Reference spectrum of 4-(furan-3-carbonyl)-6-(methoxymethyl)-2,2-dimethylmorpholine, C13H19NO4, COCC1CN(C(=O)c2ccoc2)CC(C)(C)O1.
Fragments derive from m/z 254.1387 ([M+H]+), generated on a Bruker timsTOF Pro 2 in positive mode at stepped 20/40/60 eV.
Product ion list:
BIG PEAKS: 95.0134 254.1394 | MID-SIZE PEAKS: 84.0818 183.0656 222.1130 236.1288 | SMALL PEAKS: 71.0500 110.0971 116.0710 142.1231
CCS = 153.3
